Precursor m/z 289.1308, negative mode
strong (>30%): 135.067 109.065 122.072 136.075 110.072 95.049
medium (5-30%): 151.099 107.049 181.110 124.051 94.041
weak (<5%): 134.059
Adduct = [M-H]-
Candidate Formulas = C14H18N4O3 (+0.6 ppm), C12H17F3N4O (+9.1 ppm), C14H23FO3S (+9.9 ppm); 20 CHNOPSFCl formulas within 10 ppm
Formula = C14H18N4O3
Groups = amide; morpholine; furan
Smiles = CCc1n[nH]c(C2CN(C(=O)Cc3ccoc3)CCO2)n1
Instrument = Bruker timsTOF Pro 2
Collision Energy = 60 eV
Ccs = 169.2
